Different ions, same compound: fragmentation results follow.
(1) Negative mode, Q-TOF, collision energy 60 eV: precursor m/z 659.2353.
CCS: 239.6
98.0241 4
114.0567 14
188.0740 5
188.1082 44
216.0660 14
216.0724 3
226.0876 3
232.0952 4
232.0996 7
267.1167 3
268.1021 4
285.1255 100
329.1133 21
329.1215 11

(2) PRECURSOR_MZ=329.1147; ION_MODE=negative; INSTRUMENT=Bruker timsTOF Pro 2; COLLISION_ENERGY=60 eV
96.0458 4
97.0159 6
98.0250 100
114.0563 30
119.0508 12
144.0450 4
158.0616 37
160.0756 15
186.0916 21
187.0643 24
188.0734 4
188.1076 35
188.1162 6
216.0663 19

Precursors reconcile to 330.1213 from 659.2353 as [2M-H]-; 330.1220 from 329.1147 as [M-H]-.
Top-ranked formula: C17H18N2O5. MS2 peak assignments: from the [2M-H]- precursor, 329.1133 C17H17N2O5-; 285.1255 C16H17N2O3-; 216.0660 C12H10NO3-; 188.1082 C12H14NO-; 114.0567 C5H8NO2-. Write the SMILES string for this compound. O=C(c1ccc(CC2CC(=O)NC2=O)cc1)N1CCCC1C(=O)O.
